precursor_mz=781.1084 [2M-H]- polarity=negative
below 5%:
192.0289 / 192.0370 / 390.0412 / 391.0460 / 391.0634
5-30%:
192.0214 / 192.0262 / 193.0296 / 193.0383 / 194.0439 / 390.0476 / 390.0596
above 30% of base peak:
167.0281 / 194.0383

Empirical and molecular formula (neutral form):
C16H14FN5O2S2
Give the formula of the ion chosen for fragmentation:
C32H27F2N10O4S4-
Which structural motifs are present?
amide, thioether, benzene ring, pyrimidine, aryl fluoride
Tentative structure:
Cc1nc(SCc2nnc(C(=O)Nc3ccc(F)cc3)s2)nc(O)c1C
Name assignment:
N-(4-fluorophenyl)-5-{[(4-hydroxy-5,6-dimethylpyrimidin-2-yl)sulfanyl]methyl}-1,3,4-thiadiazole-2-carboxamide
Instrument:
Bruker timsTOF Pro 2
Which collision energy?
60 eV
Collision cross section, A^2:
257.2
